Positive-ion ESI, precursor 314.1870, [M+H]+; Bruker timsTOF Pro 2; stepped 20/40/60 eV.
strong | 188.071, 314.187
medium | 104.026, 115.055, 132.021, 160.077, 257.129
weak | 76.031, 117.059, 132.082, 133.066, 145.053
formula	C18H23N3O2
groups	amide; secondary amine; benzene ring; piperidine; pyrrolidine
smiles	O=C(NC1CC1)c1ccc(C(=O)N2CCCC3CNCC32)cc1
name	4-[(4aS,7aS)-octahydro-1H-pyrrolo[3,4-b]pyridine-1-carbonyl]-N-cyclopropylbenzamide
